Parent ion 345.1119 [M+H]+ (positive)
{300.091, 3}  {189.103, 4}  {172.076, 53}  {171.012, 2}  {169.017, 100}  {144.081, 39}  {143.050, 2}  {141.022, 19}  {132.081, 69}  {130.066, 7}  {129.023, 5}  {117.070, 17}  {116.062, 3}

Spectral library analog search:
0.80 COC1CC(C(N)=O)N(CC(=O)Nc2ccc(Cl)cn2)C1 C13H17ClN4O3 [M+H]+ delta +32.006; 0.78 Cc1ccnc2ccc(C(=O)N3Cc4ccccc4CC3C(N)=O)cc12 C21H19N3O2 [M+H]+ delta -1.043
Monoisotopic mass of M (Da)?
344.1040
Candidate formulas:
C12H14F2N6O4 (+0.5 ppm), C12H20ClF3N4S (-0.9 ppm), C17H17ClN4O2 (+1.8 ppm), C17H25ClOS2 (+3.2 ppm); 93 CHNOPSFCl formulas within 10 ppm
What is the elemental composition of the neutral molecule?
C17H17ClN4O2
Which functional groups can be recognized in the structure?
amide; tertiary amine; benzene ring; pyridine; aryl chloride
Structure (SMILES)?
n1cc(Cl)ccc1NC(=O)CN1Cc2ccccc2CC1C(N)=O
Instrument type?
Bruker timsTOF Pro 2
Energy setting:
40 eV
Collision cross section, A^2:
178.7
